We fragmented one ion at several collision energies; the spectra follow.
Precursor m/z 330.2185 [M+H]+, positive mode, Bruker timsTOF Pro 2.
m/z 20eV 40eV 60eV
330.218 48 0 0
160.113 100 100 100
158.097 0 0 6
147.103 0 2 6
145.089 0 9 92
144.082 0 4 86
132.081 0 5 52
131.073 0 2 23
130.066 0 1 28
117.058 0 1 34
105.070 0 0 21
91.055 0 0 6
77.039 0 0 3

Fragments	160.113 C11H14N+; 145.089 C10H11N+; 144.082 C10H10N+; 132.081 C9H10N+; 131.073 C9H9N+; 130.066 C9H8N+; 117.058 C8H7N+; 105.070 C8H9+
Formula	C19H27N3O2
Smiles	Cc1ccc2c(c1)CCCN2CC(=O)N1CCCC(NC(C)=O)C1
Name	N-{1-[2-(6-methyl-1,2,3,4-tetrahydroquinolin-1-yl)acetyl]piperidin-3-yl}acetamide
